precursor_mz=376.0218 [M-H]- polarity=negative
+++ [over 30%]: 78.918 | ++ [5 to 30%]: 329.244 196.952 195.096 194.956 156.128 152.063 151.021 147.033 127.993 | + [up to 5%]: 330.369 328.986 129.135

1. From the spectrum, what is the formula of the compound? C15H13BrFN5O
2. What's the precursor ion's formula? C15H12BrFN5O-
3. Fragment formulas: 78.918 Br-
4. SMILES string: FCCn1cc(Nc2cc(Oc3ccccc3Br)ncn2)cn1
5. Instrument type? Bruker timsTOF Pro 2
6. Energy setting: 40 eV
7. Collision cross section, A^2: 195.8
